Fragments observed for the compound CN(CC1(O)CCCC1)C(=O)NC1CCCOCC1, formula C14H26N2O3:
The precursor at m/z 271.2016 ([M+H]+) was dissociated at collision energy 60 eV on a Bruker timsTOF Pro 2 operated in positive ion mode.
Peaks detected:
(65.038,2) C5H5+
(68.050,3) C4H6N+
(70.065,11) C4H8N+
(77.039,48)
(79.055,100) C6H7+
(81.070,97) C6H9+
(95.072,2)
(97.066,2) C6H9O+
(110.098,6) C7H12N+
(112.112,31) C7H14N+
(166.067,3)
Ion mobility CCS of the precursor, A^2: 164.4
